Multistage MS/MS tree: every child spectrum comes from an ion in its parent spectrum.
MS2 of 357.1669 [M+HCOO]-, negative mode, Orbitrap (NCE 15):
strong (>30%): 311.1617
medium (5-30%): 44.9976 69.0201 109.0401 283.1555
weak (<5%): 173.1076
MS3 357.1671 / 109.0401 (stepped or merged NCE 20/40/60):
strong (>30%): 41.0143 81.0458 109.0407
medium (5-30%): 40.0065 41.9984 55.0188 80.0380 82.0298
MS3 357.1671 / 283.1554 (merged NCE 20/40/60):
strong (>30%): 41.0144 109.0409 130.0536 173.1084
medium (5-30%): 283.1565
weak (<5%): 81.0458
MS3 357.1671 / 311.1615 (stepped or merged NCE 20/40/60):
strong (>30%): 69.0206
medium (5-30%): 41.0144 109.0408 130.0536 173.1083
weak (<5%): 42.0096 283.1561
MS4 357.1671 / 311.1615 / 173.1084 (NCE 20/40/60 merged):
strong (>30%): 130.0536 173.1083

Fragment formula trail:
C17H21N6O3-, minus CH2O2 gives C16H19N6O-, minus C5H6N4O gives C11H13N2-
Formula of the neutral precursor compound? C16H20N6O
Deduced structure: CC(C)n1ccc2c(NC(=O)CCCn3cnnn3)cccc21
